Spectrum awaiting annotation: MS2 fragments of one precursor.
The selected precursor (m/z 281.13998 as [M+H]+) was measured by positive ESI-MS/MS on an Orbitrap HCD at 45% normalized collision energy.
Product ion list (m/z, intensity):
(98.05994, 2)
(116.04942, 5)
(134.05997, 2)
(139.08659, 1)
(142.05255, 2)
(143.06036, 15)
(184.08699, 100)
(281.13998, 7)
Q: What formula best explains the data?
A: C16H16N4O
Q: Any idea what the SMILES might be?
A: CCc1cc(Oc2ccc(-n3cccn3)cc2)nc(C)n1
Q: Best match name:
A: 4-ethyl-2-methyl-6-[4-(1H-pyrazol-1-yl)phenoxy]pyrimidine
